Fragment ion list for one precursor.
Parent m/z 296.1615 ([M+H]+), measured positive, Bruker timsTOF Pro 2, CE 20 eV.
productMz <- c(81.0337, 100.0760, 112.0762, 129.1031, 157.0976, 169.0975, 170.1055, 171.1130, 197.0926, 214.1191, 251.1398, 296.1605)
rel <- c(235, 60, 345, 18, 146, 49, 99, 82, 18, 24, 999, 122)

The [M+H]+ assignment implies a neutral mass of 296.1615 - 1.0073 = 295.1542 Da.
With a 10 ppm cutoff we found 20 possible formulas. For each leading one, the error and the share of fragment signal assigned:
C14H21N3O4 +3.4 ppm, 99%
C12H23F2N3OS +4.2 ppm, 81%
C8H22N7O3P +6.9 ppm, 51%
Unlike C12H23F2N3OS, C14H21N3O4 can explain m/z 157.0976, namely as C7H13N2O2+.
Best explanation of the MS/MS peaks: C14H21N3O4 (+3.4 ppm, RDBE 6).
Subformula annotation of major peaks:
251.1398 C13H19N2O3+, loss of formamide (or NH3 + CO) (CH3NO)
170.1055 C8H14N2O2+, loss of C6H8NO2
157.0976 C7H13N2O2+, loss of C7H9NO2
112.0762 C6H10NO+, loss of C8H12N2O3
81.0337 C5H5O+, loss of C9H17N3O3
Pieces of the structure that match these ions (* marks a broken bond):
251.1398 *C1C(C)OCCN1CC(=O)N(C)Cc1ccco1
170.1055 *C1C(C)OCCN1CC(=O)N(*)C
157.0976 *CN1CCOC(C)C1C(N)=O
112.0762 *N(C)Cc1ccco1
Annotation: CC1OCCN(CC(=O)N(C)Cc2ccco2)C1C(N)=O, C14H21N3O4
